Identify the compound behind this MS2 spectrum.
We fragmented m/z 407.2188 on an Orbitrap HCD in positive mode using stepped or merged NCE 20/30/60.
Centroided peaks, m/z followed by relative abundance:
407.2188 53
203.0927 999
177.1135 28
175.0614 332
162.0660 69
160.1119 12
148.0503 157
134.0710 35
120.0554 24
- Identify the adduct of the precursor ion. [M+H]+
- Suggest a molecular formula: C22H26N6O2
- SMILES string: CCn1cc(-c2nn(C)cc2C(=O)NC2CCCN(c3ccc(C)cc3)C2=O)cn1
